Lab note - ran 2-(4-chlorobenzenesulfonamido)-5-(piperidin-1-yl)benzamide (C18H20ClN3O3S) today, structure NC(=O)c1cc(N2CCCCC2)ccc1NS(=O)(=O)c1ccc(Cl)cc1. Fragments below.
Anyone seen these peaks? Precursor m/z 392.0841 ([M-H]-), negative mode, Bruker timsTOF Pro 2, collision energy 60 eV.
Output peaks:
111.0007 (702, C6H4Cl-), 126.9958 (100), 160.0515 (188, C8H6N3O-), 174.9623 (999, C6H4ClO2S-), 175.1241 (35, C11H15N2-), 218.1301 (76, C12H16N3O-), 227.0381 (88), 270.0432 (180), 291.0001 (56, C13H8ClN2O2S-), 305.0149 (72, C14H10ClN2O2S-), 334.0055 (124, C14H9ClN3O3S-), 336.0214 (46, C14H11ClN3O3S-)
